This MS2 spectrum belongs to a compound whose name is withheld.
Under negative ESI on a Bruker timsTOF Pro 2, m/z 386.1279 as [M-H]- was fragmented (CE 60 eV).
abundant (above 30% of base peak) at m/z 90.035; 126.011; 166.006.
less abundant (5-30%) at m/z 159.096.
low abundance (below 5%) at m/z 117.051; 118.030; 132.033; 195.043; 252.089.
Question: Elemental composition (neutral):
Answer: C20H22ClN3O3
Question: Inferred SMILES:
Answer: O=C(CN1CCN(Cc2ccc(C(=O)O)cc2)CC1)Nc1ccccc1Cl
